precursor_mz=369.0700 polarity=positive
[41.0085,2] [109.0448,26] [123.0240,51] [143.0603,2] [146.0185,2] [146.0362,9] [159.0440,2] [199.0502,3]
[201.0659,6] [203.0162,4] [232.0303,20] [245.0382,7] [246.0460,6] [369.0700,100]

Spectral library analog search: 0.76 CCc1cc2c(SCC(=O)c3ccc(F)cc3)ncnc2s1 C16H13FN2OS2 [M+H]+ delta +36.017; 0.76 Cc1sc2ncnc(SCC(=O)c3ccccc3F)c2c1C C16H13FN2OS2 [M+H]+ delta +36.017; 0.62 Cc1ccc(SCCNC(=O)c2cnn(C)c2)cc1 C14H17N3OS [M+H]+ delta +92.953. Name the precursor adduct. [M+H]+. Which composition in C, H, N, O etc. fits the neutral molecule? C19H13FN2O3S. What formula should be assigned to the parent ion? C19H14FN2O3S+. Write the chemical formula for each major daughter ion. 245.0382 C12H9N2O2S+; 232.0303 C11H8N2O2S+; 201.0659 C11H9N2O2+; 123.0240 C7H4FO+; 109.0448 C7H6F+. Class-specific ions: 109.0448 = fluorobenzyl. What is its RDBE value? 14. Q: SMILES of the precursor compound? O=C(CSc1ccc(-c2ccc3c(c2)OCO3)nn1)c1ccc(F)cc1. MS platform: Orbitrap ID-X. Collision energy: NCE 20/45/60 merged.
